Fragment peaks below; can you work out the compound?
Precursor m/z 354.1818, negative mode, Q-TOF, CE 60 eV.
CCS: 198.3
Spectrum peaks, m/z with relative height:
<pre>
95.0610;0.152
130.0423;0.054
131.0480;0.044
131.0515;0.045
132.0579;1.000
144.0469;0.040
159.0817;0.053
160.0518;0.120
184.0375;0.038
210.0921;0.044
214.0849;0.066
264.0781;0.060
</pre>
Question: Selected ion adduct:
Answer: [M-H]-
Question: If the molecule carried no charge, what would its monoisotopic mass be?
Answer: 355.1896
Question: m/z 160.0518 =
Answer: C8H6N3O-
Question: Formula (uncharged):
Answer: C20H25N3O3
Question: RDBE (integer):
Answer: 10
Question: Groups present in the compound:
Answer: amide, methoxy, benzene ring, pyrazole
Question: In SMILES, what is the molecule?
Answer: COc1ccc(C(=O)NC2CCOC2c2cn(C)nc2C)cc1C1CC1
Question: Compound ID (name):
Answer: 3-cyclopropyl-N-[(2R,3S)-2-(1,3-dimethyl-1H-pyrazol-4-yl)oxolan-3-yl]-4-methoxybenzamide
